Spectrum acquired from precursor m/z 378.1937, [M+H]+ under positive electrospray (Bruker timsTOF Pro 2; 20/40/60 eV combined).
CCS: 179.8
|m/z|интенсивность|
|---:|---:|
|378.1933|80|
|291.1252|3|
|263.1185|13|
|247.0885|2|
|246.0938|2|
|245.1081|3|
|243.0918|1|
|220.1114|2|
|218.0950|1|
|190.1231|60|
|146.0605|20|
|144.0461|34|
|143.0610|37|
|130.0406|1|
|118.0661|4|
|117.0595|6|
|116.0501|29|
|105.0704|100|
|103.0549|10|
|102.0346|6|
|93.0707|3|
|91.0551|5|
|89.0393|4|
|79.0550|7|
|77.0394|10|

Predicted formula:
C21H23N5O2
Proposed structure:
O=C(NCc1ccccc1CN1CCOCC1)c1ccccc1-n1ccnn1
